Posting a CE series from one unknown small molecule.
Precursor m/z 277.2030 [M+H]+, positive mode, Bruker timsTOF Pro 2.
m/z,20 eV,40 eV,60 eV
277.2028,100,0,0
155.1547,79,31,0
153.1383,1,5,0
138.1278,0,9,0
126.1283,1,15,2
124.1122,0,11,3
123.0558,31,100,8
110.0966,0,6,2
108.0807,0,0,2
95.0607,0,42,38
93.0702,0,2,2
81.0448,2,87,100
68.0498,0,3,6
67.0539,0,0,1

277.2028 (C15H25N4O+) is most intense at low collision energy but is overtaken by 81.0448 (C4H5N2+) at high collision energy.
{"fragments": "155.1547 C9H19N2+, 126.1283 C8H16N+, 124.1122 C8H14N+, 123.0558 C6H7N2O+, 95.0607 C5H7N2+, 81.0448 C4H5N2+", "formula": "C15H24N4O", "smiles": "CN1CCCC2(CCN(C(=O)CCc3c[nH]cn3)C2)C1", "name": "3-(1H-imidazol-4-yl)-1-{7-methyl-2,7-diazaspiro[4.5]decan-2-yl}propan-1-one"}
